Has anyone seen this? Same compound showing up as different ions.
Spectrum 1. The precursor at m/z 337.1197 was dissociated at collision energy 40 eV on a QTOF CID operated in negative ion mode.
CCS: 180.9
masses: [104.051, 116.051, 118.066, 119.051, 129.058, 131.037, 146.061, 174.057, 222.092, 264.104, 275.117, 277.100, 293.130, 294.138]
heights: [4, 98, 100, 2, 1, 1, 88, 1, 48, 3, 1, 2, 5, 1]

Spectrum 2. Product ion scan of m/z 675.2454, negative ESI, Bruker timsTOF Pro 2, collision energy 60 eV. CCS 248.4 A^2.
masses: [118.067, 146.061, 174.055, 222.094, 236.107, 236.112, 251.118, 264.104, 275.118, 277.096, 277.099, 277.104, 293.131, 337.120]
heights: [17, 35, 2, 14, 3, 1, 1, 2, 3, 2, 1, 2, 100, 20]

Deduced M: 338.1270 from 337.1197 as [M-H]-; 338.1263 from 675.2454 as [2M-H]-.
Formula	C19H18N2O4
Fragments	from the [2M-H]- precursor, 337.120 C19H17N2O4-; 293.131 C18H17N2O2-; 222.094 C15H12NO-; 146.061 C9H8NO-; 118.067 C8H8N-
Smiles	CC(=O)NCc1ccc(C(=O)N2CCc3cc(C(=O)O)ccc32)cc1
Name	1-[4-(acetamidomethyl)benzoyl]-2,3-dihydro-1H-indole-5-carboxylic acid
